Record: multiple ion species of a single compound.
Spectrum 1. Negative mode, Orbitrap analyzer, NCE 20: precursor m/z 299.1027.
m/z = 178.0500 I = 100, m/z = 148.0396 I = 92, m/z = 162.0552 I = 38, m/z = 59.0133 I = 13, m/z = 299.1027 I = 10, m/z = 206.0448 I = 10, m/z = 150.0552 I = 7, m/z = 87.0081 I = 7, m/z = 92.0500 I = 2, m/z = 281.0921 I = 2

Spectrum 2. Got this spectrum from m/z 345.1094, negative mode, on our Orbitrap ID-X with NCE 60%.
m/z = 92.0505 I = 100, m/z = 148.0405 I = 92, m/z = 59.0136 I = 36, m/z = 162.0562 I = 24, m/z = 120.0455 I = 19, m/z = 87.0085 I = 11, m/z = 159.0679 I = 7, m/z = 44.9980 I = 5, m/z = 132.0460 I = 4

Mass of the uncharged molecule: 300.1100 from 299.1027 as [M-H]-, 300.1112 from 345.1094 as [M+HCOO]-.
From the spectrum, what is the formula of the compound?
C16H16N2O4
Fragment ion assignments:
from the [M-H]- precursor, 206.0448 C10H8NO4-, 178.0500 C9H8NO3-, 162.0552 C9H8NO2-, 148.0396 C8H6NO2-, 59.0133 C2H3O2-
Based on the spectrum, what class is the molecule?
Benzenoids / Benzene and substituted derivatives
Please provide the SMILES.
O=C(Nc1ccccc1)C(O)C(O)C(=O)Nc1ccccc1
